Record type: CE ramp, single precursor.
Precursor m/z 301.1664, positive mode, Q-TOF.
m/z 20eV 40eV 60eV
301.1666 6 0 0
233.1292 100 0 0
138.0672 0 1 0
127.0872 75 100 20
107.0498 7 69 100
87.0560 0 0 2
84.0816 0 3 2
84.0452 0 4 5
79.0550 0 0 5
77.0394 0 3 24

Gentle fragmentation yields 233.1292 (C13H17N2O2+) as the main ion, while stronger fragmentation makes 107.0498 (C7H7O+) the main ion.
ADDUCT	[M+H]+
FORMULA	C16H20N4O2
SMILES	C1CC1N(Cc1ccc(O)cc1)C(=O)NCCn1ccnc1
